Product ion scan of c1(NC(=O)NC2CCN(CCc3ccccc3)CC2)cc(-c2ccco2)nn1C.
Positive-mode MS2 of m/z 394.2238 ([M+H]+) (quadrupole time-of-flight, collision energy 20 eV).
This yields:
- ABUNDANT (over 30%): 394.2244, 231.1497, 164.0823
- LESS ABUNDANT (5 to 30%): 205.1708, 190.0617
- LOW ABUNDANCE (up to 5%): 188.1445
CCS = 201.4
